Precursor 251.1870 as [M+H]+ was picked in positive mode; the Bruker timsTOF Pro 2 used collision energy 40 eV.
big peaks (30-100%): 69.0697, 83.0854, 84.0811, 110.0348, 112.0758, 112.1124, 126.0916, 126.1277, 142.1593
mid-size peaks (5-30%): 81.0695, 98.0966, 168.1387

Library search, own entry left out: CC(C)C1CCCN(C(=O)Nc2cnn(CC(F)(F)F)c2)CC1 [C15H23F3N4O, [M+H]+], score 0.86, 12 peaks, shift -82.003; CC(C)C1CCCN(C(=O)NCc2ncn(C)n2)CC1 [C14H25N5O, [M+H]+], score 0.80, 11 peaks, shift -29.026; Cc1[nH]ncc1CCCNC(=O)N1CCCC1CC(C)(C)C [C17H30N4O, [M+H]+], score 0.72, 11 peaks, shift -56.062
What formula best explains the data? C13H22N4O
Fragment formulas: 142.1593 C9H20N+; 83.0854 C6H11+; 69.0697 C5H9+
Which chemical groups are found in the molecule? urea, pyrazole
2D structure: CC(C)C1CCCN(C(=O)Nc2cn[nH]c2)CC1
